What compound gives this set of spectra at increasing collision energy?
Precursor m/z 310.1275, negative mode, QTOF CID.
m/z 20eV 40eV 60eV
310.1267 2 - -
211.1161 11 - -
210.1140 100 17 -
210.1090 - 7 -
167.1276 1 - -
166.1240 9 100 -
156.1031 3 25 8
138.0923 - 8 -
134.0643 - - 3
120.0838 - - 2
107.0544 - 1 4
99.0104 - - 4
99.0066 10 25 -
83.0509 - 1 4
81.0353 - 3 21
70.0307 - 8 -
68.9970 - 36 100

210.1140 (C11H16NO3-) is most intense at low collision energy but is overtaken by 68.9970 (C3HO2-) at high collision energy.
{"adduct": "[M-H]-", "fragments": "210.1140 C11H16NO3-; 166.1240 C10H16NO-; 156.1031 C8H14NO2-; 99.0066 C2H2F3O-; 68.9970 C3HO2-", "formula": "C13H20F3NO4", "smiles": "O=C(O)CCC1CCCCN1C(=O)CCOCC(F)(F)F"}
